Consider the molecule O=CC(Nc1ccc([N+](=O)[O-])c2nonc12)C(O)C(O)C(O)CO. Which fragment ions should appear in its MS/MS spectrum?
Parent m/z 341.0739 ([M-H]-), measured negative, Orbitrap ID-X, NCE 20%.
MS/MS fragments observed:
mid [5-30%]: 176.034 [C7H4N4O2-]; 179.021 [C6H3N4O3-]; 191.033 [C8H5N3O3-]
high [>30%]: 221.031 [C8H5N4O4-]
